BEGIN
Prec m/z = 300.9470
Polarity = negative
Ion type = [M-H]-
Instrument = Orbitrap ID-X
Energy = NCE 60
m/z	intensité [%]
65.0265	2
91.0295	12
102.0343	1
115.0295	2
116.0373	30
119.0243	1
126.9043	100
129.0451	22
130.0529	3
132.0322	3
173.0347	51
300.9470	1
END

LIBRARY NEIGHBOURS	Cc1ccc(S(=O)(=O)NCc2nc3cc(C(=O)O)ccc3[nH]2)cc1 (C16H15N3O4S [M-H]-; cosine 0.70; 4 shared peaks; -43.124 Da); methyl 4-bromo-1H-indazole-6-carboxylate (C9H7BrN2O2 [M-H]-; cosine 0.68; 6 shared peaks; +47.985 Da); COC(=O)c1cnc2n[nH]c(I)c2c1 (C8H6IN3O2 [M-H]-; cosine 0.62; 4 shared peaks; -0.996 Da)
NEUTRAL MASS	301.9552
FORMULA	C9H7IN2O2
FRAGMENTS	173.0347 C9H5N2O2-, 129.0451 C8H5N2-, 126.9043 I-, 116.0373 C7H4N2-
DIAGNOSTIC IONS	126.9043 = iodide
SMILES	COC(=O)c1cc2[nH]ncc2cc1I
